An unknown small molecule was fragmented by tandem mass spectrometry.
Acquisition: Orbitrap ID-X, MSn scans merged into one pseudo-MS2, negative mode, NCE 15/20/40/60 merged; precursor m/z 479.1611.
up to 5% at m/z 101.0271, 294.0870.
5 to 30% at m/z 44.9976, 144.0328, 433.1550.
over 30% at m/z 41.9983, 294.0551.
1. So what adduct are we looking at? [M+HCOO]-
2. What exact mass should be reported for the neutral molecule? 434.1624
3. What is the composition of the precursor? C21H27N4O7S-
4. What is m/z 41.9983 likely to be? CNO-
5. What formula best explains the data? C20H26N4O5S
6. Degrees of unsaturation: 10
7. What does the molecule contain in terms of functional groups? amide, sulfonamide, benzene ring, morpholine
8. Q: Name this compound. N-(4-METHYLCYCLOHEXYL)-5-[4-(MORPHOLINE-4-SULFONYL)PHENYL]-1,3,4-OXADIAZOLE-2-CARBOXAMIDE
9. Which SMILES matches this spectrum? CC1CCC(NC(=O)c2nnc(-c3ccc(S(=O)(=O)N4CCOCC4)cc3)o2)CC1
